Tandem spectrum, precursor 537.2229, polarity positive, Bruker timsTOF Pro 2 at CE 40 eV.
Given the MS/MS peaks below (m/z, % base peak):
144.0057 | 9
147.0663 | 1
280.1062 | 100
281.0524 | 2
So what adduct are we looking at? [2M+Na]+. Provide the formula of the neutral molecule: C14H15N3O2. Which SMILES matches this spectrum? CC1c2cccn2CCN1C(=O)c1cccnc1O.
